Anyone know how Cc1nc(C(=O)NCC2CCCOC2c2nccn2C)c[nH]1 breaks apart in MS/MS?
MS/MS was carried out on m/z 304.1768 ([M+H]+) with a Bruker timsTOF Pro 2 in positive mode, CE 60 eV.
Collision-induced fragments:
**s (>30%)** 109.040 [C5H5N2O+],107.061 [C6H7N2+]
**m (5-30%)** 121.076 [C7H9N2+],122.084 [C7H10N2+],133.077 [C8H9N2+],167.118 [C9H15N2O+],81.045 [C4H5N2+],95.061 [C5H7N2+]
